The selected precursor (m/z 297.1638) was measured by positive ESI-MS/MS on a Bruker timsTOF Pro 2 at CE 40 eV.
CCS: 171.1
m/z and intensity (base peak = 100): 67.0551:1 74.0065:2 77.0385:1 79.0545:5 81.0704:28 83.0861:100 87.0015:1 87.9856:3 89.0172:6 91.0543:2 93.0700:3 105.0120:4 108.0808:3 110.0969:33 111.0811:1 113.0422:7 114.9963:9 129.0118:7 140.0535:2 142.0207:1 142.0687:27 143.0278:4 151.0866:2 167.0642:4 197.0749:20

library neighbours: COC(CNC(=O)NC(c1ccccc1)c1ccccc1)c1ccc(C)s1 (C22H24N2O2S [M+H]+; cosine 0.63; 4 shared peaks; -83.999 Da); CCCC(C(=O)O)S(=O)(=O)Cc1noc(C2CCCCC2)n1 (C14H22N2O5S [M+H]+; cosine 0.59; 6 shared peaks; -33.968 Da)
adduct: [M+H]+
formula: C15H24N2O2S
precursor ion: C15H25N2O2S+
smiles: O=S(Cc1noc(C2CCCCC2)n1)C1CCCCC1
